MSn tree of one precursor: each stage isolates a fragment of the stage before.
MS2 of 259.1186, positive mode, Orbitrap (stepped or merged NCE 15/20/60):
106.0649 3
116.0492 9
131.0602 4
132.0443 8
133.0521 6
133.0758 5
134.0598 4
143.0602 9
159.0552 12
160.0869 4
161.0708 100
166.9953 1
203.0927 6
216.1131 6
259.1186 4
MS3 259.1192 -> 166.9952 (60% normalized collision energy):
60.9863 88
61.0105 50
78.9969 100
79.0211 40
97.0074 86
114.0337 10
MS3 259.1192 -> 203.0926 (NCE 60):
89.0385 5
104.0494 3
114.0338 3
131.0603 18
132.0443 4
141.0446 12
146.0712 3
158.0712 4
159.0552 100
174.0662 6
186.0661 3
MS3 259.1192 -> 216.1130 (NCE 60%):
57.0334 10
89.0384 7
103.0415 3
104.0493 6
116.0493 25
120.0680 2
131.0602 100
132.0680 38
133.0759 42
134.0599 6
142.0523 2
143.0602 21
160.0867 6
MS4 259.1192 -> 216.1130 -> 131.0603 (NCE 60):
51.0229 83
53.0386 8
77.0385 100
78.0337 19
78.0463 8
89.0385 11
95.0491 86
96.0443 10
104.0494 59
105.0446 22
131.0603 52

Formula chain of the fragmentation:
C13H15N4O2+ -(C3H4O)-> C10H11N4O+
C13H15N4O2+ -(CHNO)-> C12H14N3O+ -(C4H7NO)-> C8H7N2+
Question: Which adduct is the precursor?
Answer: [M+H]+
Question: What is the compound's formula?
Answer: C13H14N4O2
Question: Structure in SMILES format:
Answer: CCc1nc(CNc2cccc3c2C(=O)NC3)no1
